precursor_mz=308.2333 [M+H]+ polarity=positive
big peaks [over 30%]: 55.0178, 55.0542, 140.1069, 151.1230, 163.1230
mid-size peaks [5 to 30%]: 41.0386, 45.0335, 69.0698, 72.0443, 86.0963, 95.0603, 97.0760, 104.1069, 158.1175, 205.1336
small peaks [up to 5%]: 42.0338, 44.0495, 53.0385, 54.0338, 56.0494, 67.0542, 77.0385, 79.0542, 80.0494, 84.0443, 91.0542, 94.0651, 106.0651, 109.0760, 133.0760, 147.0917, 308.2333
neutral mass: 307.2260
formula: C17H29N3O2
rdbe: 5
smiles: C=C(C)Cc1c(C)nn(CCC(=O)NC(CO)C(C)C)c1C
instrument: Orbitrap ID-X, MSn scans merged into one pseudo-MS2
collision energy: stepped or merged NCE 20/30/40/60
